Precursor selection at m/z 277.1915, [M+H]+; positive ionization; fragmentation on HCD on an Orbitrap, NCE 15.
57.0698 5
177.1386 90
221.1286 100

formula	C16H24N2O2
smiles	c1ccccc1CC1CN(C(=O)OC(C)(C)C)CCN1
name	1-BOC-3-BENZYLPIPERAZINE
